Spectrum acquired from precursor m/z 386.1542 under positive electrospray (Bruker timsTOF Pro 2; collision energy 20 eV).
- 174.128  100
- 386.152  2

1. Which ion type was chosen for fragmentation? [M+H]+
2. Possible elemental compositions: C17H21F6NO2 (-1.9 ppm), C20H23N3O3S (+2.4 ppm), C17H19N7O4 (-7.6 ppm); 103 CHNOPSFCl formulas within 10 ppm
3. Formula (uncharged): C20H23N3O3S
4. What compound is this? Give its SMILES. S(=O)(=O)(Cc1noc2ccccc12)NC(C)c1cccc(N2CCCC2)c1
